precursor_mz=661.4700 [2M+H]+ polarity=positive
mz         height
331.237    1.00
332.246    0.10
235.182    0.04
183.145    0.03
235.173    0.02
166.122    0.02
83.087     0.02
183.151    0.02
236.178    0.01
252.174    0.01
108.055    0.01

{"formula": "C20H30N2O2", "precursor_ion": "C40H61N4O4+", "smiles": "C1CN(C(=O)C2CCCC2)CC1NC(C)CCc1ccc(O)cc1", "instrument": "Bruker timsTOF Pro 2", "collision_energy": "40 eV", "ccs": "252.0"}
